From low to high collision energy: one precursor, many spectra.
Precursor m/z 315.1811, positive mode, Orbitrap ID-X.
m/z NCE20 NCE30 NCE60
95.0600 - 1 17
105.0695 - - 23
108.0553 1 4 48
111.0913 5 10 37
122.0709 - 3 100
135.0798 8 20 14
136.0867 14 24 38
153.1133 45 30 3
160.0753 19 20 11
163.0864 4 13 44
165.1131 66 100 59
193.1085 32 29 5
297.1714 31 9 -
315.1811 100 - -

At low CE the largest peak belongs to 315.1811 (C17H23N4O2+); by high CE, 122.0709 (C6H8N3+) is largest.
adduct	[M+H]+
fragments	297.1714 C17H21N4O+, 193.1085 C9H13N4O+, 165.1131 C8H13N4+, 163.0864 C9H11N2O+, 160.0753 C10H10NO+, 153.1133 C7H13N4+, 136.0867 C7H10N3+, 135.0798 C9H11O+
formula	C17H22N4O2
smiles	CCn1ncc(C=NNC(=O)COc2cc(C)cc(C)c2)c1C
name	2-(3,5-dimethylphenoxy)-N'-[(E)-(1-ethyl-5-methyl-1H-pyrazol-4-yl)methylidene]acetohydrazide
